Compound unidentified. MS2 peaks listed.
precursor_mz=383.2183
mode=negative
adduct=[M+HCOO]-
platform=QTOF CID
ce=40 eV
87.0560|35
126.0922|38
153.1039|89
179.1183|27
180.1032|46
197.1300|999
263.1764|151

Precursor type [M+HCOO]-; M(neutral) = 383.2183 - 44.9982 = 338.2201 Da.
Note: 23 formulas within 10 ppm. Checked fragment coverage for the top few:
C18H30N2O4 -1.4 ppm, 100%
C19H31FN2S +2.7 ppm, 100%
C19H26N6 -5.3 ppm, 100%
C14H26N8O2 +6.6 ppm, 100%
C16H27FN6O -8.7 ppm, 100%
While C18H30N2O4 and C19H26N6 explain an equal share of the peaks, the assignment goes to C18H30N2O4 (-1.4 ppm, RDBE 5).
What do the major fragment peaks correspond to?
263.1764 C15H23N2O2-, loss of C4H8O4
197.1300 C10H17N2O2-, loss of C9H14O4
180.1032 C10H14NO2-, loss of C9H17NO4
153.1039 C8H13N2O-, loss of C11H18O5
126.0922 C7H12NO-, loss of C12H19NO5
87.0560 C3H7N2O-, loss of C16H24O5
Fragment-to-structure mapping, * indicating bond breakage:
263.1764 *C1(NC(=O)C(C)NC(=O)C2CCCCC2)CCCC1
197.1300 *NC(=O)C(C)NC(=O)C1CCCCC1
180.1032 *C(=O)C(C)NC(=O)C1CCCCC1
153.1039 *NC(C)C(=O)NC1(*)CCCC1
Correct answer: COC(=O)CC1(NC(=O)C(C)NC(=O)C2CCCCC2)CCCC1 with formula C18H30N2O4
